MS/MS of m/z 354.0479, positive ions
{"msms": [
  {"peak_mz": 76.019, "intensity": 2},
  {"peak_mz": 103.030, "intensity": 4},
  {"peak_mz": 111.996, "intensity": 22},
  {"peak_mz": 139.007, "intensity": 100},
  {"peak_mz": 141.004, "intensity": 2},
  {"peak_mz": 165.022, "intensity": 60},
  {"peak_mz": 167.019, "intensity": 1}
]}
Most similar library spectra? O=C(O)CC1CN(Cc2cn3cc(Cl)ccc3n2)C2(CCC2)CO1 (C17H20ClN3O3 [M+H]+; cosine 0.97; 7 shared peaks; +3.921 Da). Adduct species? [M+H]+. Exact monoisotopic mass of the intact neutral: 353.0401. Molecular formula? C15H13ClFN3O2S. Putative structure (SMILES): CN(Cc1cn2cc(Cl)ccc2n1)S(=O)(=O)c1ccc(F)cc1. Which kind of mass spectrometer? Bruker timsTOF Pro 2. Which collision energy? 60 eV. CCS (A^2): 177.9.
